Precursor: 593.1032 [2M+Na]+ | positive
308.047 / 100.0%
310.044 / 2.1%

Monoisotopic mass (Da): 285.0568. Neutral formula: C13H13ClFNO3. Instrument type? Bruker timsTOF Pro 2. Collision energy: 20/40/60 eV combined. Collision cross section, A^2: 217.2.
